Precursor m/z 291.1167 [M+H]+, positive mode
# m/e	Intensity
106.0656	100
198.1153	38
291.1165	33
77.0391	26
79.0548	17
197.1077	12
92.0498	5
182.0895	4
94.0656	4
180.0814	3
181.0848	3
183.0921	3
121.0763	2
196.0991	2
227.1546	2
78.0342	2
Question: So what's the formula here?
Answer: C15H18N2O2S
Question: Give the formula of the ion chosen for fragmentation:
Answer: C15H19N2O2S+
Question: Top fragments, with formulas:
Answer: 198.1153 C13H14N2+, 106.0656 C7H8N+, 77.0391 C6H5+
Question: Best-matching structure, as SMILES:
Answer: N(Cc1cncc(C)c1)c1ccccc1S(=O)(=O)CC
Question: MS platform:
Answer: Bruker timsTOF Pro 2
Question: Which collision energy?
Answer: stepped 20/40/60 eV
Question: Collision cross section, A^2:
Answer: 165.1
